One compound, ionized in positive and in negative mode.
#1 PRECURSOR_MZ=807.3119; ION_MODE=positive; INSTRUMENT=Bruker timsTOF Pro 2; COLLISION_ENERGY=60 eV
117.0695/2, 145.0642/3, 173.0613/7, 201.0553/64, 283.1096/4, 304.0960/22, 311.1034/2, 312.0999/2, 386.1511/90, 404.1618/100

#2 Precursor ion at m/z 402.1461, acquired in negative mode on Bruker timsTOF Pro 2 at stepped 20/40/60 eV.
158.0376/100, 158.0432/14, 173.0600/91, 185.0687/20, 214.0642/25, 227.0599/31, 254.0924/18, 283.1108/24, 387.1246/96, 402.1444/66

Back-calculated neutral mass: 403.1523 from 807.3119 as [2M+H]+, 403.1534 from 402.1461 as [M-H]-.
FORMULA	C23H21N3O4
FRAGMENTS	from the [M-H]- precursor, 387.1246 C22H17N3O4-, 254.0924 C14H12N3O2-, 173.0600 C11H9O2-
NAME	N-(1,5-dimethyl-3-oxo-2-phenyl-2,3-dihydro-1H-pyrazol-4-yl)-6-ethyl-4-oxo-4H-chromene-2-carboxamide
SMILES	c1ccccc1-n1c(=O)c(NC(=O)c2cc(=O)c3cc(CC)ccc3o2)c(C)n1C
